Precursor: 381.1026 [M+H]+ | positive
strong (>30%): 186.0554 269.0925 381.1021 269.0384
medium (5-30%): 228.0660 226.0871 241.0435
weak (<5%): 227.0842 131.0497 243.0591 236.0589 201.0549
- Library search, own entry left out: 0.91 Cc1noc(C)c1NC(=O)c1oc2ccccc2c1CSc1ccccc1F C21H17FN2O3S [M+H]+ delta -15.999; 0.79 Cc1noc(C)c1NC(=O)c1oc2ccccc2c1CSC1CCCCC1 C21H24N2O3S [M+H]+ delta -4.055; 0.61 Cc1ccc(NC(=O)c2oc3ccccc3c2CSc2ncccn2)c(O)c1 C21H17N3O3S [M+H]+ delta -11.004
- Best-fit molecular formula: C19H16N4O3S
- Rings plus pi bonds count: 14
- Substructures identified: amide, thioether, benzene ring, furan, pyrimidine
- What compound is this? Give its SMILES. O=C(Nc1c(C)noc1C)c1oc2ccccc2c1CSc1ncccn1
- Which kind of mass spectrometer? Bruker timsTOF Pro 2
- Which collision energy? 20 eV
- Collision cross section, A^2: 191.5
